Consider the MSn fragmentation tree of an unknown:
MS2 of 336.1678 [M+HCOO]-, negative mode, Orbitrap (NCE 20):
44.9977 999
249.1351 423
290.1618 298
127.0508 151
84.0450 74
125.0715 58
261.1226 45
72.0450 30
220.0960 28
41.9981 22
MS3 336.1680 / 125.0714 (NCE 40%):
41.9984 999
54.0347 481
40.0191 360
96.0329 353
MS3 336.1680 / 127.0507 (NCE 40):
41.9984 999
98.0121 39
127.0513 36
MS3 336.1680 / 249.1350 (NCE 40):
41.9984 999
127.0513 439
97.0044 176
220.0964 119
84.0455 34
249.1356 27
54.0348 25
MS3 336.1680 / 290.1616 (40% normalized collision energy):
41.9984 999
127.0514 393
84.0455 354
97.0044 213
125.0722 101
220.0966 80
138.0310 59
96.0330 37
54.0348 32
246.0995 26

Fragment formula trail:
C15H22N5O4-, minus C9H13N3O3 gives C6H9N2O-
C15H22N5O4-, minus C10H15N3O2 gives C5H7N2O2-
C15H22N5O4-, minus CH2O2 gives C14H20N5O2-
{"formula": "C14H21N5O2", "smiles": "CCc1onc(C)c1NC(=O)NCc1c(C)nn(C)c1C"}
